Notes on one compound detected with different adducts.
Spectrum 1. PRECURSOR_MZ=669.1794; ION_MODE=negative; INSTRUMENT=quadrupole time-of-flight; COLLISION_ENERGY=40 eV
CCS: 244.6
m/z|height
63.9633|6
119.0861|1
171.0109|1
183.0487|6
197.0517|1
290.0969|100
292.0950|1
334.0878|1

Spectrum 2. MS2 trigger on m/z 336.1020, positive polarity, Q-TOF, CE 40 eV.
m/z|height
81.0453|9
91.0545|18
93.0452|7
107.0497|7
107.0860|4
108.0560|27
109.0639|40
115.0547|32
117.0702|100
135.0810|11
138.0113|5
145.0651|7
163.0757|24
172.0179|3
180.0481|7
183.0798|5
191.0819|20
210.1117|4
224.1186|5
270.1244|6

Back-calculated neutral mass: 335.0933 from 669.1794 as [2M-H]-; 335.0947 from 336.1020 as [M+H]+.
{"formula": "C15H17N3O4S", "fragments": "from the [M+H]+ precursor, 163.0757 C10H11O2+; 135.0810 C9H11O+; 117.0702 C9H9+; 115.0547 C9H7+; 108.0560 C5H6N3+", "smiles": "CC(C)(C(=O)O)c1ccc(S(=O)(=O)NCc2ncccn2)cc1"}
